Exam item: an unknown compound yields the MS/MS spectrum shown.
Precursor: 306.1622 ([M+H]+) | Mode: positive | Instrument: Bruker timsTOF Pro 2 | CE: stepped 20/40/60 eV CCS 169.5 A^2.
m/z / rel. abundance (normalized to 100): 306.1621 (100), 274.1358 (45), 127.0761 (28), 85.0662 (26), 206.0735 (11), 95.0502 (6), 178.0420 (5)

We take [M+H]+, so the intact neutral weighs 306.1622 - 1.0073 = 305.1549 Da.
My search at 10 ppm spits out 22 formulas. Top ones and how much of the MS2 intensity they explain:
C13H21F2N3O3 -0.6 ppm, 100%
C17H24NO2P +1.5 ppm, 100%
C14H25FNO3P -2.2 ppm, 96%
C16H20FN3O2 +3.2 ppm, 100%
C11H23N5O3S +9.1 ppm, 87%
C13H21F2N3O3 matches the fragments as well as C16H20FN3O2; still, the formula is C16H20FN3O2 (+3.2 ppm, RDBE 8).
My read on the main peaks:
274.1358 C15H17FN3O+, loss of methanol (CH4O)
206.0735 C10H9FN3O+, loss of C6H12O
178.0420 C8H5FN3O+, loss of C8H16O
127.0761 C7H11O2+, loss of C9H10FN3
85.0662 C5H9O+, loss of C11H12FN3O
Which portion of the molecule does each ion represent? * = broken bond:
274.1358 *CCC1(C(=O)Nc2nc3cc(F)ccc3n2CC)CC1
206.0735 *C(=O)Nc1nc2cc(F)ccc2n1CC
178.0420 *C(=O)Nc1nc2cc(F)ccc2n1*
127.0761 *C(=O)C1(CCOC)CC1
The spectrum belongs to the C16H20FN3O2 compound C(=O)(Nc1nc2cc(F)ccc2n1CC)C1(CCOC)CC1.
